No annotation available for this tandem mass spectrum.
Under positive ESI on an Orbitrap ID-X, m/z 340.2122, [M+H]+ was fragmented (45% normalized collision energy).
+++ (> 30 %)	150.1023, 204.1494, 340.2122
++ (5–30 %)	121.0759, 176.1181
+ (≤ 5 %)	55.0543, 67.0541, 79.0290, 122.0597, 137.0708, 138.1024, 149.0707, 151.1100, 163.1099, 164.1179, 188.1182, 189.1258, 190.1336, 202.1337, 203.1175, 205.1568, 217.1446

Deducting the [M+H]+ adduct from the precursor gives 340.2122 - 1.0073 = 339.2049 Da.
Got 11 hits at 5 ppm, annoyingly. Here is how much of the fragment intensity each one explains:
C14H25F4N5 +0.9 ppm, 4%
C19H25N5O -2.9 ppm, 100%
C11H27ClFN9 -3.8 ppm, 45%
Given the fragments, C19H25N5O is the most plausible formula (-2.9 ppm; RDBE 10).
Interpreting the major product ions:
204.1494 C12H18N3+, loss of C7H8N2O
176.1181 C10H14N3+, loss of C9H12N2O
150.1023 C8H12N3+, loss of C11H14N2O
137.0708 C7H9N2O+, loss of C12H17N3
121.0759 C7H9N2+, loss of C12H17N3O
This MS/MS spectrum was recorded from CC(C)c1nccc(N2CCC(COc3ccc(C4CC4)nn3)C2)n1, which has the formula C19H25N5O.
Because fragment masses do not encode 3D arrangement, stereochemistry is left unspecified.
